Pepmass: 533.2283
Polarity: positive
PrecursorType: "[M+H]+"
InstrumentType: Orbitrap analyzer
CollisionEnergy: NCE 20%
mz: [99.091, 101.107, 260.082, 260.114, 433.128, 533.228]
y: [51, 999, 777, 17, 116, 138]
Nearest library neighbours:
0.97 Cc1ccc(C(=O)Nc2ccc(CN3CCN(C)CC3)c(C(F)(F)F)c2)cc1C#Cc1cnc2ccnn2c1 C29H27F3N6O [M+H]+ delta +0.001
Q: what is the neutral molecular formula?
C29H27F3N6O
Assign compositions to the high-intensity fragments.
433.128 C24H16F3N4O+, 260.082 C16H10N3O+, 101.107 C5H13N2+, 99.091 C5H11N2+
Substructures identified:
amide, tertiary amine, benzene ring, piperazine, imidazole, trifluoromethyl, alkyne
Deduced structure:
Cc1ccc(C(=O)Nc2ccc(CN3CCN(C)CC3)c(C(F)(F)F)c2)cc1C#Cc1cnc2cccnn12
Name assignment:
Ponatinib
